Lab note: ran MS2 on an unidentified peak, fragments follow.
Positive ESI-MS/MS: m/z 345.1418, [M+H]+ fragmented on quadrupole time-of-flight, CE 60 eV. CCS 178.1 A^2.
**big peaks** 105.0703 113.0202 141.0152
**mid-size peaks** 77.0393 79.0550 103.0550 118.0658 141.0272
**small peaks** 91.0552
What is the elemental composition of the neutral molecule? C19H18F2N2O2. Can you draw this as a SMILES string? O=C(NCc1ccccc1CN1CCCC1=O)c1cccc(F)c1F.
